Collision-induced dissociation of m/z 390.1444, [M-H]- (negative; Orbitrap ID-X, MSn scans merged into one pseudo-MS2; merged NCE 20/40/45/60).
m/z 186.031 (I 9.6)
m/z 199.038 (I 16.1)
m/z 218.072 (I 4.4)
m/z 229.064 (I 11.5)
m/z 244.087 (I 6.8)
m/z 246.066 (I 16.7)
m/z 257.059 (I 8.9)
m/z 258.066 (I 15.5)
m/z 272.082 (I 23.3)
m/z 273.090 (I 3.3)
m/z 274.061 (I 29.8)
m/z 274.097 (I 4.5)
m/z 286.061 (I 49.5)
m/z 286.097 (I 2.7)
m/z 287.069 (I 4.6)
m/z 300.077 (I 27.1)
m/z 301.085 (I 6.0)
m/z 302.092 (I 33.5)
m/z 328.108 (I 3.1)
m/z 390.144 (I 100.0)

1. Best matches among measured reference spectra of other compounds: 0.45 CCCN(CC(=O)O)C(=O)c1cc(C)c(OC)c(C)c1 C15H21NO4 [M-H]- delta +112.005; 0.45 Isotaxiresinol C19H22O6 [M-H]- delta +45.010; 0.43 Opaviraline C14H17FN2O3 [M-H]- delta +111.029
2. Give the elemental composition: C22H21N3O4
3. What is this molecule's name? Icotinib
4. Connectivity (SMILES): C1COCCOc2cc3ncnc(Nc4cccc(C#C)c4)c3cc2OCCO1
